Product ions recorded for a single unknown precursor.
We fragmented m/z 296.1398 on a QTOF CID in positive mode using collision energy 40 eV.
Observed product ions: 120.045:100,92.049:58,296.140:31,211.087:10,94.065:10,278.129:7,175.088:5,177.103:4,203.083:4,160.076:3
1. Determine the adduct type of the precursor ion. [M+H]+
2. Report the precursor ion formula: C17H18N3O2+
3. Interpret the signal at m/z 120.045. C7H6NO+
4. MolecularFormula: C17H17N3O2
5. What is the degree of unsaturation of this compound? 11
6. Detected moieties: amide, lactam, benzene ring, pyridine
7. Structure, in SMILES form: Cc1ccc(C(=O)Nc2ccc(N3CCCC3=O)cc2)cn1
